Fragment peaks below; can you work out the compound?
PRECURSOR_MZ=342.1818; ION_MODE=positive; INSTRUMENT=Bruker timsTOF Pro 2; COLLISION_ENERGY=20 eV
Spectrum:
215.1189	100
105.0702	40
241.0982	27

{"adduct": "[M+H]+", "neutral_mass": "341.1739", "formula": "C19H23N3O3", "rdbe": "10", "groups": "urea; benzene ring; pyridine", "smiles": "Cc1ccc(Cn2cccc(NC(=O)NC3CCOC3C)c2=O)cc1", "name": "3-(2-methyloxolan-3-yl)-1-{1-[(4-methylphenyl)methyl]-2-oxo-1,2-dihydropyridin-3-yl}urea"}
